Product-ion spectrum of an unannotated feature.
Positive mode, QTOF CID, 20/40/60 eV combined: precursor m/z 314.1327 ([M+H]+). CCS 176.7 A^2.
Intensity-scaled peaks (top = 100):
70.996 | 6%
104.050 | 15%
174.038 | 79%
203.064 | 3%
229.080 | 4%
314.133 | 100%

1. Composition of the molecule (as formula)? C17H19N3OS
2. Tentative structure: O=C(NC1CN(Cc2csc(-c3ccccc3)n2)C1)C1CC1
